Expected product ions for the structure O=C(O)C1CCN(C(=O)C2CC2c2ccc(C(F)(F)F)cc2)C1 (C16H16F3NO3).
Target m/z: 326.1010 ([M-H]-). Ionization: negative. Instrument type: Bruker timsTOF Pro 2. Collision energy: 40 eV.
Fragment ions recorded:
tall, over 30%: m/z 185.0590,145.0457,165.0504
medium, 5 to 30%: m/z 282.1110,125.0395,145.0267,114.0557,111.0261,222.0705,242.0740,124.0395,228.0603,186.0691,118.0672
short, up to 5%: m/z 183.0478,183.0119,210.0579,160.0372,213.0514
